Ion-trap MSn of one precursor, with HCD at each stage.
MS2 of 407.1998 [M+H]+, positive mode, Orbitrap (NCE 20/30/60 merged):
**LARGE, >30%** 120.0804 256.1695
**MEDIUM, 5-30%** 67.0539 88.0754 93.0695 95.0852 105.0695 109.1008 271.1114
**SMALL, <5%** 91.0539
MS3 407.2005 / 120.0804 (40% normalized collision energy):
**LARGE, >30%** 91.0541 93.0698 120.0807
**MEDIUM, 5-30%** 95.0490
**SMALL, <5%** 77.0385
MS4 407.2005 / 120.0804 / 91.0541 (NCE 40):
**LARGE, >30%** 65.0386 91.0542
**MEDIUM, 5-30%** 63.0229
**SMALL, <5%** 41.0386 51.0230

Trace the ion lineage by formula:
C21H31N2O4S+, minus C13H21NO4S gives C8H10N+, minus CH3N gives C7H7+
- Molecular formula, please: C21H30N2O4S
- Proposed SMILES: C1CC2CC1C(CC(=O)NCc1ccccc1CS(=O)(=O)N1CCOCC1)C2
